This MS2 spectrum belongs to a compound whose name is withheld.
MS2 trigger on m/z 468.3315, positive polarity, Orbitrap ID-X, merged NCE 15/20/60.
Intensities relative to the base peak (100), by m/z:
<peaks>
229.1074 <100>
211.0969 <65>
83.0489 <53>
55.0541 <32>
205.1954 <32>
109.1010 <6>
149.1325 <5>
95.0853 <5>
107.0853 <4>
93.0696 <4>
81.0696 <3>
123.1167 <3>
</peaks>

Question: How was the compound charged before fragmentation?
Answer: [M+NH4]+
Question: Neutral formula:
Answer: C26H42O6
Question: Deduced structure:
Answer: C=C1CCCC2(C)CCC(C(C)(C)OC3OC(C)C(O)C(O)C3OC(=O)C(C)=CC)CC12
